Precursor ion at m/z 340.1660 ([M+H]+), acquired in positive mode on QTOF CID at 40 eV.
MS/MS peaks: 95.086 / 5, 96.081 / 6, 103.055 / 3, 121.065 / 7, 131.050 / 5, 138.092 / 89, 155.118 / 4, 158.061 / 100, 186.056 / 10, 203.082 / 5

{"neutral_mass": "339.1583", "precursor_ion": "C19H22N3O3+", "fragments": "186.056 C11H8NO2+; 158.061 C10H8NO+; 138.092 C8H12NO+", "formula": "C19H21N3O3", "rdbe": "11", "groups": "amide, lactam, benzene ring, pyridine", "smiles": "O=C1CC2(NC(=O)Cc3cc4ccccc4c(=O)[nH]3)CCCCC2N1", "name": "rac-N-[(3aR,7aS)-2-oxo-octahydro-1H-indol-3a-yl]-2-(1-oxo-1,2-dihydroisoquinolin-3-yl)acetamide"}
